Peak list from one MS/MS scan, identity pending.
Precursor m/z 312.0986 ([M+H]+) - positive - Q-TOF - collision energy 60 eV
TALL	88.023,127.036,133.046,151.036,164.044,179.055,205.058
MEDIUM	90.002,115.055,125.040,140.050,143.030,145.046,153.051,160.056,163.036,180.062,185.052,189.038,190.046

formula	C14H15F2N3OS
groups	alcohol; aniline nitrogen; benzene ring; pyrrolidine; aryl fluoride
smiles	CCc1nsc(N2CC(O)CC2c2ccc(F)c(F)c2)n1
